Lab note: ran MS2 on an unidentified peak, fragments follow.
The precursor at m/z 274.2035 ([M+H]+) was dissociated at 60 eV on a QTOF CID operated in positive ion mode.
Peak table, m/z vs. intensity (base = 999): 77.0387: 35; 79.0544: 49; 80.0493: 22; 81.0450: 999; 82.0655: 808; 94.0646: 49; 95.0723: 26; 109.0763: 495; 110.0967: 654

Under [M+H]+, neutral M equals 274.2035 - 1.0073 = 273.1962 Da.
Neutral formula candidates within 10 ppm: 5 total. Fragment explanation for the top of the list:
C12H24FN5O -1.0 ppm, 99%
C15H23N5 +3.2 ppm, 100%
C12H27N5S -9.1 ppm, 99%
Candidate C15H23N5 preferred (+3.2 ppm, RDBE 7); candidates such as C12H27N5S achieve the same coverage only with more heteroatom kinds.
Interpreting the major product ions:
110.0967 C7H12N+, loss of C8H12N4
109.0763 C6H9N2+, loss of C9H15N3
94.0646 C6H8N+, loss of C9H16N4
82.0655 C5H8N+, loss of C10H16N4
81.0450 C4H5N2+, loss of C11H19N3
79.0544 C6H7+, loss of C9H17N5
77.0387 C6H5+, loss of C9H19N5
Portions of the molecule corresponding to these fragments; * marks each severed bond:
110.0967 *CC1CCCCN1C*
109.0763 *Cc1nccn1CC
82.0655 *C1CCCCN1*
81.0450 *Cn1cccn1
Matched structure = 1-[(1-ethyl-1H-imidazol-2-yl)methyl]-2-[(1H-pyrazol-1-yl)methyl]piperidine, C15H23N5, CCn1ccnc1CN1CCCCC1Cn1cccn1
